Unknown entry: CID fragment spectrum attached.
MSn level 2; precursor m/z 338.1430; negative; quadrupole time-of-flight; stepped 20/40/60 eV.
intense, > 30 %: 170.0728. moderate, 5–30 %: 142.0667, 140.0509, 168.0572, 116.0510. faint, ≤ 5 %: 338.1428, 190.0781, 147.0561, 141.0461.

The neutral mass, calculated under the [M-H]- assumption, is 338.1430 + 1.0073 = 339.1503 Da.
Mass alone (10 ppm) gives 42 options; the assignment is C18H18FN5O, error +2.2 ppm, RDBE 12.
Product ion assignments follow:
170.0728 C10H8N3-, loss of C8H9FN2O
168.0572 C10H6N3-, loss of C8H11FN2O
142.0667 C10H8N-, loss of C8H9FN4O
140.0509 C10H6N-, loss of C8H11FN4O
Fragment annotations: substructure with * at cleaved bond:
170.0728 *Nc1ccnn1Cc1ccccc1*
168.0572 *Nc1ccnn1Cc1ccccc1*
Pretty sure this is CC(NC(=O)Nc1ccnn1Cc1ccccc1F)c1ccncc1 - formula checks out as C18H18FN5O.
